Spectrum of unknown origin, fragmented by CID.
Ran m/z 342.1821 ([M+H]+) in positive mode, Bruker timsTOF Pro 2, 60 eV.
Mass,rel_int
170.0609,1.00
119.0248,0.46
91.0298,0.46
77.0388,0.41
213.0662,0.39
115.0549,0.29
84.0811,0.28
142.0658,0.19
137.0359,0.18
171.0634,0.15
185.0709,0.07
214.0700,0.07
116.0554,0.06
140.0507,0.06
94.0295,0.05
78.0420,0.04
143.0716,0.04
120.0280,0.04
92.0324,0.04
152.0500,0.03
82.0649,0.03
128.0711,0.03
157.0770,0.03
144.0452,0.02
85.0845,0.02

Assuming [M+H]+, what neutral mass results? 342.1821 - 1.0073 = 341.1748 Da.
Candidate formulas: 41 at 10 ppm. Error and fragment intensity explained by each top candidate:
C19H23N3O3 +2.6 ppm, 88%
C14H24ClN7O +5.1 ppm, 60%
C13H24N7O2P +5.6 ppm, 68%
C12H20FN9O2 +7.1 ppm, 69%
C24H23NO -9.2 ppm, 53%
Fragment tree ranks C19H23N3O3 first (+2.6 ppm, RDBE 10).
Peak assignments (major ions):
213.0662 C12H9N2O2+, loss of C7H15NO
185.0709 C11H9N2O+, loss of C8H15NO2
170.0609 C11H8NO+, loss of C8H16N2O2
142.0658 C10H8N+, loss of C9H16N2O3
137.0359 C6H5N2O2+, loss of C13H19NO
119.0248 C6H3N2O+, loss of C13H21NO2
91.0298 C5H3N2+, loss of C14H21NO3
84.0811 C5H10N+, loss of C14H14N2O3; tetrahydropyridinium (piperidine type)
77.0388 C6H5+, loss of C13H19N3O3; phenyl
Here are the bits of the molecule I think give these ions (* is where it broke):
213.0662 *C(=O)Nc1cccc(Oc2ccccc2)n1
185.0709 *Nc1cccc(Oc2ccccc2)n1
170.0609 *c1cccc(Oc2ccccc2)n1
137.0359 *Oc1cccc(NC(*)=O)n1
So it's CCOC1CCN(C(=O)Nc2cccc(Oc3ccccc3)n2)CC1, which fits C19H23N3O3.
